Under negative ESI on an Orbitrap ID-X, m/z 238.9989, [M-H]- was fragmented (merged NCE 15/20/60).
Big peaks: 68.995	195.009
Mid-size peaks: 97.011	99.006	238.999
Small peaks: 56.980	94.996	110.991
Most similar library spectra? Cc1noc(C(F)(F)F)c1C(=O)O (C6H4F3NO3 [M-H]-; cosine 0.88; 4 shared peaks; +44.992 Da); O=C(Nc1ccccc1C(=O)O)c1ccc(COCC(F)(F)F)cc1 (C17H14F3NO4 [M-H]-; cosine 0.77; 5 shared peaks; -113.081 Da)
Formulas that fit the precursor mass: C9F4N4 (+1.1 ppm), C13H4O5 (+1.3 ppm), C8H7F3O3S (-2.6 ppm), C7H10Cl2N2O3 (-2.8 ppm), C10H5FO6 (-3.5 ppm); 10 CHNOPSFCl formulas within 5 ppm
Deduce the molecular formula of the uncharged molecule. C8H7F3O3S
Neutral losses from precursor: CO2 (carbon dioxide) to 195.009
RDBE: 4
SMILES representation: c1cc(C(=O)O)sc1COCC(F)(F)F
